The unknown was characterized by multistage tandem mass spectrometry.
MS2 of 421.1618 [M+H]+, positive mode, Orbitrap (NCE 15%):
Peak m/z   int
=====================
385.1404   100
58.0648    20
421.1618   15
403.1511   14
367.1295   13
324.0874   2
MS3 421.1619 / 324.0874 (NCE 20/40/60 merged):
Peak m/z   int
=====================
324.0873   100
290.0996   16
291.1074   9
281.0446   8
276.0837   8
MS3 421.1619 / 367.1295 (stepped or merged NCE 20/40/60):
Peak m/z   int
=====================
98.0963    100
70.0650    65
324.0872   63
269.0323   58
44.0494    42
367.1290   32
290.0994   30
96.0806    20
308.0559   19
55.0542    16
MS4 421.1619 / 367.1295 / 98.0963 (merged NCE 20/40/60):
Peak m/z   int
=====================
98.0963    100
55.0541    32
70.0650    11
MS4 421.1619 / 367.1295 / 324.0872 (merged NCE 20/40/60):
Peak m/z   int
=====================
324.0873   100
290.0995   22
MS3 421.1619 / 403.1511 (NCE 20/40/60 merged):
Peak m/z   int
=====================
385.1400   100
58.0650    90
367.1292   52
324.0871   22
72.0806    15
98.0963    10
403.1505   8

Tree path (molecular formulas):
C21H29N2O3S2+, minus C2H11NO3 gives C19H18NS2+
C21H29N2O3S2+, minus H6O3 gives C21H23N2S2+, minus C15H11NS2 gives C6H12N+
C21H29N2O3S2+, minus H6O3 gives C21H23N2S2+, minus C2H5N gives C19H18NS2+
C21H29N2O3S2+, minus H2O gives C21H27N2O2S2+
Formula	C21H28N2O3S2
Smiles	CN1CCC(O)(c2ccsc2C(=O)c2sccc2C2(O)CCN(C)CC2)CC1
